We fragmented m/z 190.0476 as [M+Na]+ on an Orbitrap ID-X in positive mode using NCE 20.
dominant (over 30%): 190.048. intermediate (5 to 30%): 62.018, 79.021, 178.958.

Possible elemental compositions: C8H9NO3 (+0.8 ppm), C6H11F2NS (+2.1 ppm). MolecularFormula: C8H9NO3.
